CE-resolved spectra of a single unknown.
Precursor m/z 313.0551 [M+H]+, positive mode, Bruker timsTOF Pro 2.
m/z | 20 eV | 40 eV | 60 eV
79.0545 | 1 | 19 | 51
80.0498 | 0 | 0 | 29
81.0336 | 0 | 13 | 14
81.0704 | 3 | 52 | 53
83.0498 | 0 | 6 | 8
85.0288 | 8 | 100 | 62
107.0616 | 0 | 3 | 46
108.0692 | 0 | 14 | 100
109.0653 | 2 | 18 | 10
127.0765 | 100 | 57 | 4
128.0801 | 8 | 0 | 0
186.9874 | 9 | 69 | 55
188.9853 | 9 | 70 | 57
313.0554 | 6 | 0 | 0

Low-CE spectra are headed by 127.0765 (C7H11O2+); high-CE spectra are headed by 108.0692 (C6H8N2+).
Which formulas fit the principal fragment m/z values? 186.9874 C6H8BrN2+; 127.0765 C7H11O2+; 109.0653 C7H9O+; 108.0692 C6H8N2+; 107.0616 C6H7N2+; 85.0288 C4H5O2+; 81.0704 C6H9+; 81.0336 C5H5O+. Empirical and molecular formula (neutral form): C13H17BrN2O2. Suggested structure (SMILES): Cc1cnc(NC(=O)CCC2CCCO2)c(Br)c1. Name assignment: N-(3-bromo-5-methylpyridin-2-yl)-3-(oxolan-2-yl)propanamide.
